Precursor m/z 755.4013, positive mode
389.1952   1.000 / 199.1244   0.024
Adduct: [2M+Na]+
Formula: C21H26N4O2
Smiles: C(=O)(CCNC(=O)Cc1ccccc1)N1CCC(c2nccc(C)n2)CC1
Instrument: Bruker timsTOF Pro 2
Collision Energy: 60 eV
Ccs: 281.6
